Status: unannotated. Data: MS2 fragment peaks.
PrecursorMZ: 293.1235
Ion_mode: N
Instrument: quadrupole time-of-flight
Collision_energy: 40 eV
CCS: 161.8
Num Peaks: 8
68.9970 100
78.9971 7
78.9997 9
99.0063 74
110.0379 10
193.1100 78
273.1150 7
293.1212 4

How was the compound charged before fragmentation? [M-H]-. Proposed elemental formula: C11H17F3N4O2. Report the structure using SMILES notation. O=c1nc(C2CCCN(CCOCC(F)(F)F)C2)[nH][nH]1.
